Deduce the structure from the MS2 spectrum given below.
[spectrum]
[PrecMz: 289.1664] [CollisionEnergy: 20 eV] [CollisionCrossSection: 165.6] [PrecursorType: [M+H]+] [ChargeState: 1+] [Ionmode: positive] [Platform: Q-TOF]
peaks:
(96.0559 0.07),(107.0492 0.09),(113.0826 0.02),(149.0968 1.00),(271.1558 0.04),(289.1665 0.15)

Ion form [M+H]+; neutral M computed as 289.1664 - 1.0073 = 288.1591.
Taking C15H20N4O2 from the 15 candidates at 10 ppm (+1.7 ppm error, RDBE 8).
Main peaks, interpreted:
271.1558 C15H19N4O+, loss of water (H2O)
149.0968 C10H13O+, loss of C5H8N4O
107.0492 C7H7O+, loss of C8H14N4O; hydroxybenzyl
96.0559 C4H6N3+, loss of C11H15NO2
Record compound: 3-(4-hydroxyphenyl)-2,2-dimethyl-N-[1-(1H-1,2,4-triazol-3-yl)ethyl]propanamide [C15H20N4O2] CC(NC(=O)C(C)(C)Cc1ccc(O)cc1)c1nc[nH]n1
Without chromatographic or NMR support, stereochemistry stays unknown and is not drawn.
